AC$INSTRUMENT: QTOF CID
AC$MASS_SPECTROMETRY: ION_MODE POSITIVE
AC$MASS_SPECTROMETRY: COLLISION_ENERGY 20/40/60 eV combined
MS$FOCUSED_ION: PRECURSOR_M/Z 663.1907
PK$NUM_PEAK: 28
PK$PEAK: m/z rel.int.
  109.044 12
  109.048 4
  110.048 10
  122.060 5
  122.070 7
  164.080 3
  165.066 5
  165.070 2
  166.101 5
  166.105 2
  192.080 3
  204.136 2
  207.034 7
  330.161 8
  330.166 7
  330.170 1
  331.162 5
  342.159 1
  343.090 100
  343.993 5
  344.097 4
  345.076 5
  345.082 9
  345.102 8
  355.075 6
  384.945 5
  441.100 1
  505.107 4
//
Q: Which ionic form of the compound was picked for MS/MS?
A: [2M+Na]+
Q: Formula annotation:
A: C16H17FN2O2S
Q: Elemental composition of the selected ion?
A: C32H34F2N4NaO4S2+
Q: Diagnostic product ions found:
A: 109.044 = fluorobenzyl
Q: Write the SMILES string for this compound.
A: O1CCN(C(=O)NCc2cccs2)CC1c1cccc(F)c1
